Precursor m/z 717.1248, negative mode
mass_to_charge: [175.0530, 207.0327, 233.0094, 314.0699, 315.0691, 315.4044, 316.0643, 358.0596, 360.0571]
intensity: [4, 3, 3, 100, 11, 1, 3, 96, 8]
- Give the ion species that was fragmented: [2M-H]-
- So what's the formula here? C17H14ClN3O4
- Best-matching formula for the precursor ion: C34H27Cl2N6O8-
- Peak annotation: 358.0596 C17H13ClN3O4-, 314.0699 C16H13ClN3O2-
- Unsaturation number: 12
- Deduced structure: O=C(NC1CCN(c2cccc(Cl)c2)C1=O)c1ccc(C(=O)O)nc1
- MS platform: Bruker timsTOF Pro 2
- Collision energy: 40 eV
- CCS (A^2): 262.3
